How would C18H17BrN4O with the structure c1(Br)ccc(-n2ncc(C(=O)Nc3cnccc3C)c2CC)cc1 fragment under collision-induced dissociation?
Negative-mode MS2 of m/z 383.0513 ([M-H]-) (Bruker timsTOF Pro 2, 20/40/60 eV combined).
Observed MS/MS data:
#|m/z|Relative|label
1|107.0603|14|C6H7N2-
2|169.9612|61|
3|249.0051|100|C11H10BrN2-
4|383.0470|20|
